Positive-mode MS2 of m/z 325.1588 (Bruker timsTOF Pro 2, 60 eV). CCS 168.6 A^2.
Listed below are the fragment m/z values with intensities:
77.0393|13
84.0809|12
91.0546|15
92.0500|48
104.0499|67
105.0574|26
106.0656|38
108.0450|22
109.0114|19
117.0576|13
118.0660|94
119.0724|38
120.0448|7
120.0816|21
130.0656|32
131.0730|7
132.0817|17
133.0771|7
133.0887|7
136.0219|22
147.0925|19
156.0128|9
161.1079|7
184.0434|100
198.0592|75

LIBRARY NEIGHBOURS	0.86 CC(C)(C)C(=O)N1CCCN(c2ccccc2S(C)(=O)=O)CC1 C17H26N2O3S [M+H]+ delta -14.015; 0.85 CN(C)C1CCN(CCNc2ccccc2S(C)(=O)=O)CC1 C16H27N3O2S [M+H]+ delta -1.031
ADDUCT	[M+H]+
FORMULA	C16H24N2O3S
GROUPS	amide; sulfone; aniline nitrogen; benzene ring
SMILES	CC(C)C(=O)N1CCCN(c2ccccc2S(C)(=O)=O)CC1
